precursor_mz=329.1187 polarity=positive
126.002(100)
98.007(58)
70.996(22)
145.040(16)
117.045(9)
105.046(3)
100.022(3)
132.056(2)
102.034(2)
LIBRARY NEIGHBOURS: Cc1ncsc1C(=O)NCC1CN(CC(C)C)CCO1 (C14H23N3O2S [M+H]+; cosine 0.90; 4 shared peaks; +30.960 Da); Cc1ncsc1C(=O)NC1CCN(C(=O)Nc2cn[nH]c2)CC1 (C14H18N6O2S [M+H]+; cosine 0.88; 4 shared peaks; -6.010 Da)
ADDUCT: [M+H]+
NEUTRAL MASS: 328.1106
CANDIDATE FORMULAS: C15H16N6OS (+2.4 ppm), C19H20O3S (-5.8 ppm), C11H22ClFN4O2S (-6.6 ppm), C17H17ClN4O (+7.1 ppm), C11H18F2N2O7 (+9.8 ppm); 66 CHNOPSFCl formulas within 10 ppm
FORMULA: C15H16N6OS
FRAGMENTS: 126.002 C5H4NOS+; 100.022 C4H6NS+; 98.007 C4H4NS+
SMILES: c1(C(=O)Nc2ccccc2-c2nnnn2C(C)C)scnc1C
INSTRUMENT: Bruker timsTOF Pro 2
COLLISION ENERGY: 60 eV
CCS: 174.0
